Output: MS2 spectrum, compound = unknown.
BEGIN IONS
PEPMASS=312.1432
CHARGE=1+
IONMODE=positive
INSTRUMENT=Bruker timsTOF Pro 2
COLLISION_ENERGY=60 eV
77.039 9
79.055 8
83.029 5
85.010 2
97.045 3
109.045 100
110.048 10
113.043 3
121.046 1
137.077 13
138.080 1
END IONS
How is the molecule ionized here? [M+H]+
Give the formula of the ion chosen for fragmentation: C16H23FNO2S+
Top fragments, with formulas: 137.077 C9H10F+; 109.045 C7H6F+; 77.039 C6H5+
What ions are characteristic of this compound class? 109.045 = fluorobenzyl; 77.039 = phenyl
Determine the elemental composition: C16H22FNO2S
SMILES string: CC(C)(C(=O)NCC1(O)CCSCC1)c1ccc(F)cc1
